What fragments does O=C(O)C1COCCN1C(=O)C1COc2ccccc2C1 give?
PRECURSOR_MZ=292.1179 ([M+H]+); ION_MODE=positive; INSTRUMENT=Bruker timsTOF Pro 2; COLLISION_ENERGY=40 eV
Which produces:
≤ 5 %: 91.0551
5–30 %: 132.0662,77.0399,103.0553,79.0555
> 30 %: 105.0711,133.0657,86.0612
CCS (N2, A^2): 163.3
